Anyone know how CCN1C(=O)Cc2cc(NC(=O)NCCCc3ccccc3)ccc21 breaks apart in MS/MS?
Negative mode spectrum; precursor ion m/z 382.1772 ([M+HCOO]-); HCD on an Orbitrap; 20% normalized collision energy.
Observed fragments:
MZ = 336.171; 175.087; 44.998
RA = 100; 15; 15
